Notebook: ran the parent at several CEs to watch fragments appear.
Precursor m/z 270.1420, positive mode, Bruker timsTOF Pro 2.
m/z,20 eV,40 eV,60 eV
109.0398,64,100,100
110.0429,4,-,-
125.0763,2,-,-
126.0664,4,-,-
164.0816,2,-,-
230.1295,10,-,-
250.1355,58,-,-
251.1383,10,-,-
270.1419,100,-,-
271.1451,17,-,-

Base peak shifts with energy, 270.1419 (C13H18F2N3O+) first, then 109.0398 (C5H5N2O+) at the top of the ramp.
In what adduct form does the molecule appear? [M+H]+. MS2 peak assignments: 250.1355 C13H17FN3O+; 109.0398 C5H5N2O+. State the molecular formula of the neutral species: C13H17F2N3O. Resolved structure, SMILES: FC1(F)CC2CCCC(C1)N2C(=O)c1ccn(C)n1.
